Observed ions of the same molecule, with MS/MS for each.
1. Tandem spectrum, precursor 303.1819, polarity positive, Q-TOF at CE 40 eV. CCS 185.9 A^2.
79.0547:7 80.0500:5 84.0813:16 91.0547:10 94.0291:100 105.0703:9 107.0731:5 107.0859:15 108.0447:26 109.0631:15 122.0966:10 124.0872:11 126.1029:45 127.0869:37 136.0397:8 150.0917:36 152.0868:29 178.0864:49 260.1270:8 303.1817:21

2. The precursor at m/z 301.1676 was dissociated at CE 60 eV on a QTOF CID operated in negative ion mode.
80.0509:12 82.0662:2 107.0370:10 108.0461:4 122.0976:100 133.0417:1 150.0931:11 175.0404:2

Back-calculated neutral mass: 302.1746 from 303.1819 as [M+H]+; 302.1749 from 301.1676 as [M-H]-.
Formula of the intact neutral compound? C16H22N4O2. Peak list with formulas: from the [M+H]+ precursor, 178.0864 C10H12NO2+; 150.0917 C9H12NO+; 126.1029 C6H12N3+; 108.0447 C6H6NO+; 94.0291 C5H4NO+. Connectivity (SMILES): Cc1nn(C)c(NC(=O)c2cc(O)nc(CC(C)C)c2)c1C.
